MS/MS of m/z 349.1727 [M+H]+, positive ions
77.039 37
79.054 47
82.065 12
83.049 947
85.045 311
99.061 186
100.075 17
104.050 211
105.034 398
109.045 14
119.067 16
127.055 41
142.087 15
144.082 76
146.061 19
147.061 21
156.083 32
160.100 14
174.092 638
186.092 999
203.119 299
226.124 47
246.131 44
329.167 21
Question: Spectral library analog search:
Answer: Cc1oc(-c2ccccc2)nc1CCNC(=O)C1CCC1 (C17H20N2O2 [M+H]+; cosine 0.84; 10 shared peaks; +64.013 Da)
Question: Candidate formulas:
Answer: C20H26FO2P (-0.1 ppm), C19H22F2N2O2 (+1.4 ppm), C9H20F4N8O2 (+2.6 ppm), C14H25FN4O3S (+6.6 ppm), C12H27F3N4S2 (+7.2 ppm); 56 CHNOPSFCl formulas within 10 ppm
Question: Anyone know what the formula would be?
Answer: C19H22F2N2O2
Question: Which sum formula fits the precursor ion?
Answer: C19H23F2N2O2+
Question: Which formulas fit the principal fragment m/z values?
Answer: 144.082 C7H11FNO+; 127.055 C7H8FO+; 105.034 C7H5O+; 99.061 C6H8F+; 85.045 C5H6F+; 83.049 C5H7O+; 79.054 C6H7+; 77.039 C6H5+
Question: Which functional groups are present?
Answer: amide, benzene ring
Question: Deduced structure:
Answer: Cc1oc(-c2ccccc2)nc1CCNC(=O)CC1CCC(F)(F)C1
Question: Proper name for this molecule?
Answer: 2-(3,3-difluorocyclopentyl)-N-[2-(5-methyl-2-phenyl-1,3-oxazol-4-yl)ethyl]acetamide
Question: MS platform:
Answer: Bruker timsTOF Pro 2
Question: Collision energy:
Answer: 40 eV
Question: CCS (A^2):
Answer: 181.2
